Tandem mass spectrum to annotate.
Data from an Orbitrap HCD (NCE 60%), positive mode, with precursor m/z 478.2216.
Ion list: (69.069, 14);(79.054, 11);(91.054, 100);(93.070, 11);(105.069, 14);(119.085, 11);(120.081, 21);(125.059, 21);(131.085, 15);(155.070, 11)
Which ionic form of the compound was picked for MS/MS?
[M+H-H2O]+
Formula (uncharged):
C28H33NO7
Any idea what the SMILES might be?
CC1CC=CC2C3OC3(C)C(C)C3C(Cc4ccccc4)NC(=O)C23OC(=O)OC=CC(C)(O)C1=O
